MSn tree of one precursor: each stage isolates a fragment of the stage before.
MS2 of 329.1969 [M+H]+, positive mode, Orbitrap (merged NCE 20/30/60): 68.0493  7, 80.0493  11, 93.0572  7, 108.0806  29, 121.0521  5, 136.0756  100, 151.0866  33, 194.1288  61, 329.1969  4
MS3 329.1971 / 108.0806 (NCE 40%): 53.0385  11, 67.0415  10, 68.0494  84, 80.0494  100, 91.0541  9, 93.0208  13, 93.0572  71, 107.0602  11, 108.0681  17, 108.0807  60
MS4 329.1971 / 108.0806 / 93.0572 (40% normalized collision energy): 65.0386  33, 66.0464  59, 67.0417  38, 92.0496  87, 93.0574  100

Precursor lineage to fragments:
C18H25N4O2+, minus C11H15N3O2 gives C7H10N+, minus CH3 gives C6H7N+
- Which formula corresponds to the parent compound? C18H24N4O2
- Suggested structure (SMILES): COc1ccnc(N2CCN(C(=O)c3cc[nH]c3C(C)C)CC2)c1
